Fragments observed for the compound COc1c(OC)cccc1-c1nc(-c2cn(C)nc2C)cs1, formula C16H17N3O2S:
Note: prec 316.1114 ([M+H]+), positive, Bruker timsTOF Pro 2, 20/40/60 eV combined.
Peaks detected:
strong (>30%): 316.1131 [C16H18N3O2S+]
medium (5-30%): 151.0335 283.0779 [C15H13N3OS+] 301.0880 [C15H15N3O2S+] 258.0690 [C13H12N3OS+] 300.0811 [C15H14N3O2S+] 119.0613 153.0485
CCS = 170.7
